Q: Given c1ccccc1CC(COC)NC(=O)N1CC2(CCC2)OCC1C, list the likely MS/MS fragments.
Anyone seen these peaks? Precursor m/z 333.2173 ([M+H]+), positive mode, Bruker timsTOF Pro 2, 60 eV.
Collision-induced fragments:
(65.040, 132) (C5H5+), (67.055, 881) (C5H7+), (82.066, 43) (C5H8N+), (84.045, 999) (C4H6NO+), (84.082, 277) (C5H10N+), (85.066, 810) (C5H9O+), (91.055, 891) (C7H7+), (96.081, 50) (C6H10N+), (103.055, 24) (C8H7+), (110.062, 25) (C6H8NO+), (112.077, 69) (C6H10NO+), (114.092, 277) (C6H12NO+), (115.055, 582) (C9H7+), (117.070, 662) (C9H9+), (131.050, 46) (C9H7O+), (142.123, 77) (C8H16NO+)
Ion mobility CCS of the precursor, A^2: 177.3
